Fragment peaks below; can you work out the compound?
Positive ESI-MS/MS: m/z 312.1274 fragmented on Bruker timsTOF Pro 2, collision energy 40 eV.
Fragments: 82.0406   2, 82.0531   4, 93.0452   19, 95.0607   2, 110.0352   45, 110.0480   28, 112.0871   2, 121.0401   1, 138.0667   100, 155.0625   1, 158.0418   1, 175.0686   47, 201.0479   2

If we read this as [M+H]+, the neutral should be 312.1274 - 1.0073 = 311.1201 Da.
Elemental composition C13H15F2N5O2 (+2.4 ppm, RDBE 8), picked from 33 formulas within 10 ppm.
MS2 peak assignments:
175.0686 C7H9F2N2O+, loss of C6H7N3O
138.0667 C6H8N3O+, loss of C7H8F2N2O
110.0352 C4H4N3O+, loss of C9H12F2N2O
93.0452 C5H5N2+, loss of C8H11F2N3O2
82.0531 C4H6N2+, loss of C9H10F2N3O2
Product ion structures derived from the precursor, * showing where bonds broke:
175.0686 *Nc1cccc(OCC(F)F)n1
138.0667 *C(=O)Nc1cnn(CC)c1
110.0352 *C(=O)Nc1cnn(*)c1
93.0452 *c1cnn(CC)c1
Identified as 1-[6-(2,2-difluoroethoxy)pyridin-2-yl]-3-(1-ethyl-1H-pyrazol-4-yl)urea (C13H15F2N5O2); SMILES: CCn1cc(NC(=O)Nc2cccc(OCC(F)F)n2)cn1
